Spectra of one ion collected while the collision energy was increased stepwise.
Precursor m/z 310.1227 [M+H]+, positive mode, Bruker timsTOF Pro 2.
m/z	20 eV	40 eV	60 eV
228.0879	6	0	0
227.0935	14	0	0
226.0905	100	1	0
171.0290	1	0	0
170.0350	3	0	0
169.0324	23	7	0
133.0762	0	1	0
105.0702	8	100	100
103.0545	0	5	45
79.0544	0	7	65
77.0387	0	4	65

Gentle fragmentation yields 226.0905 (C11H16NO2S+) as the main ion, while stronger fragmentation makes 105.0702 (C8H9+) the main ion.
Interpreted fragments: 226.0905 C11H16NO2S+; 169.0324 C8H9O2S+; 105.0702 C8H9+; 103.0545 C8H7+; 77.0387 C6H5+. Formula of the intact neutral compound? C14H19N3O3S. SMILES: Cc1ccc(S(=O)(=O)N(C)C(C)c2nc(C)no2)c(C)c1.
